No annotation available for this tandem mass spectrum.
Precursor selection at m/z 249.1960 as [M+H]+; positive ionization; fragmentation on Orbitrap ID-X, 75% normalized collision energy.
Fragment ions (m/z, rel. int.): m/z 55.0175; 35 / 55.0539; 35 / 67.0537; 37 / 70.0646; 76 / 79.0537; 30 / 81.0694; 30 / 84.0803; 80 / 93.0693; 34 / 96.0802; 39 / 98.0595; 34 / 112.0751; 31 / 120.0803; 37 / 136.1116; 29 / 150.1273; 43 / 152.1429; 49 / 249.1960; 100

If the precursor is [M+H]+, then M = 249.1960 - 1.0073 = 248.1887 Da.
One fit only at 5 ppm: C15H24N2O (error -0.6 ppm, ring plus double bond equivalents 5).
Subformula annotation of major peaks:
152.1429 C10H18N+, loss of C5H7NO
150.1273 C10H16N+, loss of C5H9NO
120.0803 C8H10N+, loss of C7H15NO
96.0802 C6H10N+, loss of C9H15NO
84.0803 C5H10N+, loss of C10H15NO; tetrahydropyridinium (piperidine type)
70.0646 C4H8N+, loss of C11H17NO
67.0537 C5H7+, loss of C10H18N2O
Bond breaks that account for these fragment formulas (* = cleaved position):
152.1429 *CC1CCCN2CCCC(*)C12
150.1273 *CC1CCCN2CCCC(*)C12
Record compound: Sophoridine [C15H24N2O] C12C3CCCN1CCCC2C1CCCC(=O)N1C3
To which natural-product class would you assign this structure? Alkaloids / Lysine alkaloids
